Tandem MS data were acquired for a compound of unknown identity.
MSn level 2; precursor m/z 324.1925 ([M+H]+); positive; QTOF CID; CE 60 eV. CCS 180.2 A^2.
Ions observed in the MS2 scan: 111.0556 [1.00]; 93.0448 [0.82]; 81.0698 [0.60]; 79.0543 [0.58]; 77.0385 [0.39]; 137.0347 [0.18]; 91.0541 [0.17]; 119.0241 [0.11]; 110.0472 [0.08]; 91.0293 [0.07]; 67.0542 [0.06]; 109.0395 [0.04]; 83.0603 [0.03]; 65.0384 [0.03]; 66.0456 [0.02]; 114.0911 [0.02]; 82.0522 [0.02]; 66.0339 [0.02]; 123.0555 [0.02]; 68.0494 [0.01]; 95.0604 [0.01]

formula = C16H25N3O4
groups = alcohol, urea, pyridine
smiles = CCOc1ncccc1NC(=O)N(C)C1(CCO)CCOCC1
